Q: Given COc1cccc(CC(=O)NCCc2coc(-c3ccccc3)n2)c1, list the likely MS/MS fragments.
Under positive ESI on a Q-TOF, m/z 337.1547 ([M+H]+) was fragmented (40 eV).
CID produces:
mass/charge	Height
69.0337	22
77.0387	5
91.0543	13
103.0544	4
104.0500	57
105.0339	18
115.0546	3
117.0705	19
121.0653	76
130.0657	4
144.0814	23
160.0765	100
172.0765	73
189.1022	3
CCS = 183.1
